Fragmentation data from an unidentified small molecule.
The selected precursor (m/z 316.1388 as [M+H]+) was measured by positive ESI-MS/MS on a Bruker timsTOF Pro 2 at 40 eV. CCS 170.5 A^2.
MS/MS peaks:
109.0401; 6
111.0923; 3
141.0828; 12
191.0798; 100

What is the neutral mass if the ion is [M+H]+? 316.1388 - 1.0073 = 315.1315 Da.
Of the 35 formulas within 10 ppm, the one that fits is C13H16F3N5O (+2.6 ppm, RDBE 7).
Assigned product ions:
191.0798 C8H10F3N2+, loss of C5H7N3O
109.0401 C5H5N2O+, loss of C8H12F3N3
Result: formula C13H16F3N5O, SMILES Cc1cc(C(=O)NC(c2c(C)nn(C)c2C)C(F)(F)F)[nH]n1
